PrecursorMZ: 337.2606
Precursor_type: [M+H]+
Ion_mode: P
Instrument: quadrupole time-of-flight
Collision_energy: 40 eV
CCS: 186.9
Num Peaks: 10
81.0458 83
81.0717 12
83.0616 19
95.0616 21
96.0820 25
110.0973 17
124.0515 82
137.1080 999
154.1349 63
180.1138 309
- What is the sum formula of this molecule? C18H32N4O2
- Notes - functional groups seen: alcohol, urea, imidazole
- Any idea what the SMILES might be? O=C(NCc1nccn1CC(C)C)NC(C)(CO)C1CCCCC1
